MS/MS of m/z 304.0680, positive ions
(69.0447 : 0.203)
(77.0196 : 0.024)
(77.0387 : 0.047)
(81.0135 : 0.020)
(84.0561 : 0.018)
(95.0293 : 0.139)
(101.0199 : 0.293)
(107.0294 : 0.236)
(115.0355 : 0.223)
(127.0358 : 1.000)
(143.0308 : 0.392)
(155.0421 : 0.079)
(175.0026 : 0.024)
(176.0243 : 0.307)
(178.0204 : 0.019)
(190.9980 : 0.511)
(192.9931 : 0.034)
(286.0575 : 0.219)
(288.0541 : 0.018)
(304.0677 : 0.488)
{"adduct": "[M+H]+", "candidate_formulas": "C11H17Cl2F2NO2 (+0.9 ppm), C10H11F2N5O2S (+1.9 ppm), C10H14N3O6P (-4.3 ppm), C12H18ClN3S2 (-7.7 ppm), C8H15ClFN3O6 (-8.6 ppm); 53 CHNOPSFCl formulas within 10 ppm", "formula": "C10H11F2N5O2S", "rdbe": "7", "name": "2,4-difluoro-5-methyl-N-[(2-methyl-2H-1,2,3,4-tetrazol-5-yl)methyl]benzene-1-sulfonamide", "smiles": "Cc1cc(S(=O)(=O)NCc2nnn(C)n2)c(F)cc1F", "instrument": "Bruker timsTOF Pro 2", "collision_energy": "20/40/60 eV combined", "ccs": "161.7"}
